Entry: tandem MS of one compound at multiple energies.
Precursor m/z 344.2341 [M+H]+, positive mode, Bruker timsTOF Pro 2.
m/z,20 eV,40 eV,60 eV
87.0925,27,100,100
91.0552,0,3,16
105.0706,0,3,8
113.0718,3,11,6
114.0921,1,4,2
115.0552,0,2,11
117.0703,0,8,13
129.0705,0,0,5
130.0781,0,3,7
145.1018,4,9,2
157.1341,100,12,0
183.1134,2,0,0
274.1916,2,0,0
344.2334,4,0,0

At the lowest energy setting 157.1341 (C8H17N2O+) is the base peak; at the highest, 87.0925 (C4H11N2+) is.
1. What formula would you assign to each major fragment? 157.1341 C8H17N2O+; 117.0703 C9H9+; 115.0552 C9H7+; 113.0718 C5H9N2O+; 91.0552 C7H7+; 87.0925 C4H11N2+
2. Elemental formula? C20H29N3O2
3. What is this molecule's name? N-(3-methyl-3-phenylcyclobutyl)-4-(2-methylpropanoyl)piperazine-1-carboxamide
4. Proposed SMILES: CC(C)C(=O)N1CCN(C(=O)NC2CC(C)(c3ccccc3)C2)CC1
